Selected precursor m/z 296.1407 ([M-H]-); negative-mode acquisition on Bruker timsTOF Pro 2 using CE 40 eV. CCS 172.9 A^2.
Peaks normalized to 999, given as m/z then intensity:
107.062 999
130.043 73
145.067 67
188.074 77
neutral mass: 297.1477
precursor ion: C17H18N3O2-
fragments: 145.067 C10H9O-; 107.062 C6H7N2-
formula: C17H19N3O2
rdbe: 10
groups: amide; benzene ring; furan; imidazole
smiles: CCc1ccc2occ(C(=O)NC(C)(C)c3ncc[nH]3)c2c1
